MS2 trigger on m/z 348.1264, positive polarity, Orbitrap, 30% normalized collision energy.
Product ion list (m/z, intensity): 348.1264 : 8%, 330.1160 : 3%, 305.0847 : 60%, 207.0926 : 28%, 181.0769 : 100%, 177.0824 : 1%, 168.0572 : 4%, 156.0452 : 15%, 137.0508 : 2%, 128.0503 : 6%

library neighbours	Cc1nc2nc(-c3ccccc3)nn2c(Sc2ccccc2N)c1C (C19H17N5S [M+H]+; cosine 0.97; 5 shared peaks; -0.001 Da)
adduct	[M+H]+
formula	C18H19ClFN3O
neutral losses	H2O (water) to 330.1160
smiles	Cc1cc(C(=O)N2CCN(c3cc(Cl)ccc3C)CC2)ncc1F
